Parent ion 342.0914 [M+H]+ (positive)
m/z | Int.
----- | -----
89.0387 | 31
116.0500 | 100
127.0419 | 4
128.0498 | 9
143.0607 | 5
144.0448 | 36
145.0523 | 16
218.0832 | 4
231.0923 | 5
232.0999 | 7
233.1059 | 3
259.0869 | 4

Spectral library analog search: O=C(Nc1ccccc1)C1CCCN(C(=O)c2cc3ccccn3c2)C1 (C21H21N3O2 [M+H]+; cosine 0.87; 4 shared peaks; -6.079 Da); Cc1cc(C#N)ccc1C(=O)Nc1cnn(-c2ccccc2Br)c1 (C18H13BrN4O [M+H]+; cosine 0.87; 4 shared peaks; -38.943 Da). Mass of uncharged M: 341.0834. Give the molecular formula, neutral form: C17H15N3O3S. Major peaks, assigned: 145.0523 C9H7NO+; 144.0448 C9H6NO+; 128.0498 C9H6N+; 116.0500 C8H6N+; 89.0387 C7H5+. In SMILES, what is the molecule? NS(=O)(=O)c1ccc2c(c1)N(C(=O)c1cc3ccccn3c1)CC2. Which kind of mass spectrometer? Bruker timsTOF Pro 2. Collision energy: 60 eV. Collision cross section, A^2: 176.0.
